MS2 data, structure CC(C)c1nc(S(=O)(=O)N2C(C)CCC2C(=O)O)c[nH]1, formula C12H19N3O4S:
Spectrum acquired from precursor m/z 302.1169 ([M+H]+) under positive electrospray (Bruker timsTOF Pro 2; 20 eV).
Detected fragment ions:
abundant: 256.112 [C11H18N3O2S+]; 302.117 [C12H20N3O4S+] | less abundant: 159.059 | low abundance: 84.081 [C5H10N+]; 173.039 [C6H9N2O2S+]; 192.150
